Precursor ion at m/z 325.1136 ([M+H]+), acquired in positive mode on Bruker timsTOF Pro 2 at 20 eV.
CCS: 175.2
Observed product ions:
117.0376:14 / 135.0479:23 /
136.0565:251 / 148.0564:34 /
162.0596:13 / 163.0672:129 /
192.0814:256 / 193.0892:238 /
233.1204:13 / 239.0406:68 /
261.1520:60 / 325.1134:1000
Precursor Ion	C14H18FN4O2S+
Fragments	239.0406 C9H8FN4OS+, 193.0892 C9H10FN4+
Formula	C14H17FN4O2S
Groups	sulfonamide; benzene ring; aryl fluoride
Smiles	C=CCCCS(=O)(=O)Nc1nnn(-c2ccc(F)cc2)c1C
